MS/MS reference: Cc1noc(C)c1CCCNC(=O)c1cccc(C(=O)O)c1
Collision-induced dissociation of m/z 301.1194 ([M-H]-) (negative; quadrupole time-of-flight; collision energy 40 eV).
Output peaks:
strong (>30%): 146.060 [C9H8NO-] 124.077 [C7H10NO-] 83.052
medium (5-30%): 134.059 120.046 [C7H6NO-] 119.049 [C8H7O-] 108.045 [C6H6NO-] 106.066 [C7H8N-] 92.050 [C6H6N-] 77.041 [C6H5-]
weak (<5%): 110.061 [C6H8NO-]
